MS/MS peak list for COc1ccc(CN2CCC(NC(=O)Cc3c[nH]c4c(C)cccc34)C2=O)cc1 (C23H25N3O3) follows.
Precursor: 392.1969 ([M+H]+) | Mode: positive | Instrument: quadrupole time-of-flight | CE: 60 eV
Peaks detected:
strong (>30%): 121.065 144.081
medium (5-30%): 77.039 91.055 143.073
weak (<5%): 78.047 115.055 129.058 142.066
Collision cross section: 199.4
